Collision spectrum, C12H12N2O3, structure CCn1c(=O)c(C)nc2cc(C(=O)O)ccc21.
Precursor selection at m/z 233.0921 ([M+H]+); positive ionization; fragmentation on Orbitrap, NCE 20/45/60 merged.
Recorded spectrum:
mzs = [65.0382, 92.0491, 119.0600, 131.0600, 133.0757, 159.0549, 163.0499, 174.0659, 177.0656, 187.0500, 192.0766, 205.0606, 205.0966, 233.0919]
intensities = [4, 22, 6, 7, 20, 7, 6, 7, 33, 2, 42, 65, 3, 100]
annotation = ["", "", "", "C8H7N2+", "C8H9N2+", "C9H7N2O+", "C8H7N2O2+", "", "C9H9N2O2+", "C10H7N2O2+", "", "C10H9N2O3+", "C11H13N2O2+", "C12H13N2O3+"]
